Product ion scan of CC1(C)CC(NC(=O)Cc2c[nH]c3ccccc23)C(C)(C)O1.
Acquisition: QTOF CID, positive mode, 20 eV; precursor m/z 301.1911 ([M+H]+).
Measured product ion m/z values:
m/z 283.181 intensidad 100, m/z 301.192 intensidad 88, m/z 126.128 intensidad 53, m/z 175.087 intensidad 37, m/z 130.066 intensidad 29, m/z 109.102 intensidad 26, m/z 227.118 intensidad 21, m/z 187.087 intensidad 11
